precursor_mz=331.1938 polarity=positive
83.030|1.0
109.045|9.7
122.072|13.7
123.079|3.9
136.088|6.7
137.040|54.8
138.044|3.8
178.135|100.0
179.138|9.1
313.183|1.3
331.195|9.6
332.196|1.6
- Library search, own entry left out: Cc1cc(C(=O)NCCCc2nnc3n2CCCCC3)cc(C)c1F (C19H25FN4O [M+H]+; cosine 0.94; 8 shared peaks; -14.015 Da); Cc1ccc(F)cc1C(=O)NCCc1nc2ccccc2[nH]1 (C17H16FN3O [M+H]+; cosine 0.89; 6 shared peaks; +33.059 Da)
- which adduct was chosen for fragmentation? [M+H]+
- Anyone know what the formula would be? C18H23FN4O
- Which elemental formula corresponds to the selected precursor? C18H24FN4O+
- Key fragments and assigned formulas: 137.040 C8H6FO+; 122.072 C6H8N3+; 109.045 C7H6F+
- Marker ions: 109.045 = fluorobenzyl
- Structure, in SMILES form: Cc1ccc(C(=O)NCCCc2nnc3n2CCCCC3)cc1F
- MS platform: Bruker timsTOF Pro 2
- Which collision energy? 40 eV
- CCS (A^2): 184.3
